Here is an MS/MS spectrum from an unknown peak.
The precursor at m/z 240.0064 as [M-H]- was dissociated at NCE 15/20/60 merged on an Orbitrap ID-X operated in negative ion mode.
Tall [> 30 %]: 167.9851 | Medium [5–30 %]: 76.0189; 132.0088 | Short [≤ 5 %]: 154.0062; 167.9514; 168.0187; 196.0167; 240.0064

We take [M-H]-, so the intact neutral weighs 240.0064 + 1.0073 = 241.0137 Da.
formula_candidates=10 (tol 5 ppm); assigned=C10H8ClNO4; error=-2.1 ppm; rdbe=7
Explained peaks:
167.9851 C7H3ClNO2-, loss of C3H4O2
132.0088 C7H2NO2-, loss of C3H5ClO2
The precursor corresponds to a C10H8ClNO4 species with structure O=C(O)CCn1c(=O)oc2cc(Cl)ccc21.
